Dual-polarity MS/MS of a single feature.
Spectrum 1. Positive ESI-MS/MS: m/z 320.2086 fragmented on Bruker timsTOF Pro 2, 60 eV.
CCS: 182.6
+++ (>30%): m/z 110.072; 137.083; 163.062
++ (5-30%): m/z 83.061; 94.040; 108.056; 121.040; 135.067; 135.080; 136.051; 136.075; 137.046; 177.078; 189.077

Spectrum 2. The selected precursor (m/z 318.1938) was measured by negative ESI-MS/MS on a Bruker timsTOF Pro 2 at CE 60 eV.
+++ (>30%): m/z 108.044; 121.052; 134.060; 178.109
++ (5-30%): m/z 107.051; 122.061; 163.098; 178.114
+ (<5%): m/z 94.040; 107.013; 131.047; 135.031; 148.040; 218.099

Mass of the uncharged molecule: 319.2013 from 320.2086 as [M+H]+; 319.2011 from 318.1938 as [M-H]-.
{"formula": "C16H25N5O2", "fragments": "from the [M+H]+ precursor, 163.062 C7H7N4O+, 137.083 C6H9N4+, 136.051 C6H6N3O+, 110.072 C5H8N3+, 108.056 C5H6N3+", "smiles": "CC1CC(CC(=O)Nc2cnc(N3CCNCC3)nc2)C(C)O1"}
